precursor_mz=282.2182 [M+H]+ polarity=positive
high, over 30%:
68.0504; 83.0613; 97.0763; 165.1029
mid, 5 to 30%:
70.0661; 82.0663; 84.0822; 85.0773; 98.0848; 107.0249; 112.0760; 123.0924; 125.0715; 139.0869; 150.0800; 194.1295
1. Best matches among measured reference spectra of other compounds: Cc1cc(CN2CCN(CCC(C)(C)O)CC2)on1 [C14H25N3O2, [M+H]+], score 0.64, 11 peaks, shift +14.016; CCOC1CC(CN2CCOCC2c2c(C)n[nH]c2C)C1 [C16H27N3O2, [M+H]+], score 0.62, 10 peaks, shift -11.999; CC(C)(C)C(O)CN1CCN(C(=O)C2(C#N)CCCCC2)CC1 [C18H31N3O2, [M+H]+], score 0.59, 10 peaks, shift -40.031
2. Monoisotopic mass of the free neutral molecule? 281.2103
3. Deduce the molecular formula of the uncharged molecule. C15H27N3O2
4. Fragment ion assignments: 165.1029 C9H13N2O+, 139.0869 C7H11N2O+, 107.0249 C5H3N2O+, 98.0848 C5H10N2+, 97.0763 C5H9N2+, 83.0613 C4H7N2+, 70.0661 C4H8N+, 68.0504 C4H6N+
5. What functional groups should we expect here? amide, alcohol, tertiary amine, nitrile, piperazine
6. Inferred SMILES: CC(C)(C#N)C(=O)N1CCN(CC(O)C(C)(C)C)CC1
7. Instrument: Bruker timsTOF Pro 2
8. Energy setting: 60 eV
9. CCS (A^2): 175.2
